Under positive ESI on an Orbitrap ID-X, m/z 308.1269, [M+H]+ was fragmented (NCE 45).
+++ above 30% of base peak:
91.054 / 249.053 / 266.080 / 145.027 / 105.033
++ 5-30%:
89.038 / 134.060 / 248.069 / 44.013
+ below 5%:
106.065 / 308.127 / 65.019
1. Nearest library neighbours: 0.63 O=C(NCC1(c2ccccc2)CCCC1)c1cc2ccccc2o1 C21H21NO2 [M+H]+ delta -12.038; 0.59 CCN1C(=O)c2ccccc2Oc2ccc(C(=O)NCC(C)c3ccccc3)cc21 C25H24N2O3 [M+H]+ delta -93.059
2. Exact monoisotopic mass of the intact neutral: 307.1195
3. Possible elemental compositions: C14H17F4NO2 (+0.3 ppm), C12H14FN7O2 (+1.1 ppm), C12H22FN3OS2 (+2.6 ppm); 21 CHNOPSFCl formulas within 5 ppm
4. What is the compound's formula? C14H17F4NO2
5. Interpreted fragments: 266.080 C11H12F4NO2+; 249.053 C11H9F4O2+; 91.054 C7H7+
6. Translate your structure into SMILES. FC(F)(COCc1ccc(C(=O)NC(C)C)cc1)C(F)F
7. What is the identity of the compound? N-isopropyl-4-[(2,2,3,3-tetrafluoropropoxy)methyl]benzamide
